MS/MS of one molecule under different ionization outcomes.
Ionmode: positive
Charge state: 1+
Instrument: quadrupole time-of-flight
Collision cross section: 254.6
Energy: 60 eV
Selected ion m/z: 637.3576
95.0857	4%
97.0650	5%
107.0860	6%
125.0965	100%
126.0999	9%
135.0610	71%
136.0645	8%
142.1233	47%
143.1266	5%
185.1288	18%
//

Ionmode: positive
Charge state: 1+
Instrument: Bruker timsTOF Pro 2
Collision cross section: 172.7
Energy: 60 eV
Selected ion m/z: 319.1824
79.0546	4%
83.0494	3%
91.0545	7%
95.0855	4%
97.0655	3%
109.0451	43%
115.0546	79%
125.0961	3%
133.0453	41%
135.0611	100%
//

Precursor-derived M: 318.1752 from 637.3576 as [2M+H]+, 318.1751 from 319.1824 as [M+H]+.
{"formula": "C18H23FN2O2", "fragments": "from the [2M+H]+ precursor, 185.1288 C9H17N2O2+, 142.1233 C8H16NO+, 125.0965 C8H13O+, 107.0860 C8H11+, 97.0650 C6H9O+", "smiles": "CC1(C)C(NC(=O)NC2CCc3ccc(F)cc32)C2CCOC21"}
